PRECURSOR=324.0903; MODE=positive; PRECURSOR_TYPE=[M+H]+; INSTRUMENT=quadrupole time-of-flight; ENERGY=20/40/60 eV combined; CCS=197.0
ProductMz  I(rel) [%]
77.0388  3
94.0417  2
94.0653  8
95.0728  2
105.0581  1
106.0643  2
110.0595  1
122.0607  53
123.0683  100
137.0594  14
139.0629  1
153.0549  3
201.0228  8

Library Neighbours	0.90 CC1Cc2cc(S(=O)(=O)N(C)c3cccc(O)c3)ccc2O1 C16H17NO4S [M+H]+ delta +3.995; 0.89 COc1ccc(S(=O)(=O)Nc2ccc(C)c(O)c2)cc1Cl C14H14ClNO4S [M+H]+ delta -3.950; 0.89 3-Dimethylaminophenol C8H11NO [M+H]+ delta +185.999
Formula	C15H17NO5S
Fragments	201.0228 C8H9O4S+; 137.0594 C8H9O2+; 123.0683 C7H9NO+; 122.0607 C7H8NO+; 94.0653 C6H8N+; 77.0388 C6H5+
Smiles	COc1ccc(S(=O)(=O)Nc2ccc(C)c(O)c2)cc1OC
